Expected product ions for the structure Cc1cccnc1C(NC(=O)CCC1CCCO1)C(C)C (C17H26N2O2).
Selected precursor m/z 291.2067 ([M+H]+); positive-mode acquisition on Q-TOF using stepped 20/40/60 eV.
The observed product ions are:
[85.0284, 14] = C4H5O2+; [106.0654, 14] = C7H8N+; [107.0731, 17] = C7H9N+; [118.0655, 16]; [127.0758, 19] = C7H11O2+; [148.1127, 100] = C10H14N+; [165.1392, 18] = C10H17N2+; [291.2071, 65] = C17H27N2O2+
CCS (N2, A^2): 167.8
